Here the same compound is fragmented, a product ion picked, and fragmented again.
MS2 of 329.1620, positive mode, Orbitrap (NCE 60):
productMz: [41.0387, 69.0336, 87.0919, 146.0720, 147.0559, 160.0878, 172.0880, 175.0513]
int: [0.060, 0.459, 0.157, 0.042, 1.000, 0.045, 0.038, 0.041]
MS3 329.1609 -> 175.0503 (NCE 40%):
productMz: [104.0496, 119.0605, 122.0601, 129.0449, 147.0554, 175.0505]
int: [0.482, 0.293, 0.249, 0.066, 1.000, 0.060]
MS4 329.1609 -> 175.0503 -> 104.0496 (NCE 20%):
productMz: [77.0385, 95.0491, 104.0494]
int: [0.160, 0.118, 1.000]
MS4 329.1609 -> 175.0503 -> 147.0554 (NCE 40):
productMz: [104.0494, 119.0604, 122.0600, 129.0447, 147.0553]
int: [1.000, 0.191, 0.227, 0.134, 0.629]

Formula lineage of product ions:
C17H21N4O3+ -(C8H14N2O)-> C9H7N2O2+ -(C2HNO2)-> C7H6N+
C17H21N4O3+ -(C8H14N2O)-> C9H7N2O2+ -(CO)-> C8H7N2O+
- Anyone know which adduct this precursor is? [M+H]+
- What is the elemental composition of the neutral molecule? C17H20N4O3
- Putative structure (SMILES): O=C1CC(C(=O)N2CCN(C(=O)C3CC3)CC2)c2cccnc2N1
